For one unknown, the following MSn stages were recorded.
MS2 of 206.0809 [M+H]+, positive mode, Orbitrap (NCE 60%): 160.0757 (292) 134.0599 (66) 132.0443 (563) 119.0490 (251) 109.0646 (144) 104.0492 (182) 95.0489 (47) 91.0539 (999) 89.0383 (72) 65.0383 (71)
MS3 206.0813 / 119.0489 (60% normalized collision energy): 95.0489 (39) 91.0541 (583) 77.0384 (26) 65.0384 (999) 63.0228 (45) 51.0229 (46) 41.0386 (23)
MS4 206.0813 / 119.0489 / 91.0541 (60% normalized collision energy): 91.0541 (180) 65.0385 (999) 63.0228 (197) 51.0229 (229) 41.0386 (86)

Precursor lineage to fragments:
C11H12NO3+, minus C3H5NO2 gives C8H7O+, minus CO gives C7H7+
1. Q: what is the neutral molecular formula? C11H11NO3
2. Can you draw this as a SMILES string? CC(C(=O)O)N1Cc2ccccc2C1=O
